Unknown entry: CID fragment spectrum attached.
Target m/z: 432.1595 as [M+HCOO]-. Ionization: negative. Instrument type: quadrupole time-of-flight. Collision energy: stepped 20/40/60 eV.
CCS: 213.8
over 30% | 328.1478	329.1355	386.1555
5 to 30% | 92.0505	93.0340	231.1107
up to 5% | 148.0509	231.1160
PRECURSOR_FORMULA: C21H26N3O5S-
Formula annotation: C20H25N3O3S
Proposed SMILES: NC(=O)COc1ccc(C(=O)NCC2CCN(Cc3cccs3)CC2)cc1
